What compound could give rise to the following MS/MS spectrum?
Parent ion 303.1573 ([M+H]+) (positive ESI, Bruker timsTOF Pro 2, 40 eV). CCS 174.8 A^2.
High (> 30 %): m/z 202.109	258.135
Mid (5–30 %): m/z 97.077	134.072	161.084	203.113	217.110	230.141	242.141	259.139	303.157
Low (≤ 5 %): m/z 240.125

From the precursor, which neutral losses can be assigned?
CH3NO (formamide (or NH3 + CO)) to 258.135
Top-ranked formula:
C14H18N6O2
Functional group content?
amide; alcohol; aniline nitrogen; pyrrolidine; pyrazole
Propose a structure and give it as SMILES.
Cc1cc(C)n(-c2ccc(N3CCC(O)(C(N)=O)C3)nn2)n1
